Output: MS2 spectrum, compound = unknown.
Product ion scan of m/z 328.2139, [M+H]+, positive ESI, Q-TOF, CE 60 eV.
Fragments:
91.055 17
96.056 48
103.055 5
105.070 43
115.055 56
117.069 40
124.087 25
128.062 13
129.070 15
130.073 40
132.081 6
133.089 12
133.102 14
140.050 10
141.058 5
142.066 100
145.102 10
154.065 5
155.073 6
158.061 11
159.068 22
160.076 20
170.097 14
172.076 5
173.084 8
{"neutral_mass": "327.2059", "precursor_ion": "C18H26N5O+", "fragments": "160.076 C10H10NO+, 142.066 C10H8N+, 124.087 C6H10N3+, 117.069 C9H9+, 115.055 C9H7+, 105.070 C8H9+, 96.056 C4H6N3+, 91.055 C7H7+", "diagnostic_ions": "91.055 = benzyl/tropylium", "formula": "C18H25N5O", "rdbe": "9", "groups": "urea; benzene ring", "smiles": "CCc1ccc2c(c1)CCN(C(=O)NCc1nn(CC)nc1C)C2", "name": "6-ethyl-N-[(2-ethyl-5-methyl-2H-1,2,3-triazol-4-yl)methyl]-1,2,3,4-tetrahydroisoquinoline-2-carboxamide"}
